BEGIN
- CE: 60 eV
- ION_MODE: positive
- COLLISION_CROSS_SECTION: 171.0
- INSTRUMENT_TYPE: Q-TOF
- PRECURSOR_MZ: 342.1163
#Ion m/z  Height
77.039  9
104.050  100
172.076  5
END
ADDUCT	[M+H]+
FORMULA	C19H19NO3S
RDBE	11
GROUPS	methoxy; benzene ring
SMILES	COc1cccc(CS(=O)Cc2nc(-c3ccccc3)oc2C)c1
